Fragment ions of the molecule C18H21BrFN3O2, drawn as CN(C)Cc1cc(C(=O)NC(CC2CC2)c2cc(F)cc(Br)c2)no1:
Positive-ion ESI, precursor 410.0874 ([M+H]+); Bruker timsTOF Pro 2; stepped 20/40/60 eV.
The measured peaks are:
87.0687 48
107.0298 34
108.0375 93
127.0872 999
147.0609 84
162.0845 52
186.9558 662
241.0029 33
410.0878 150
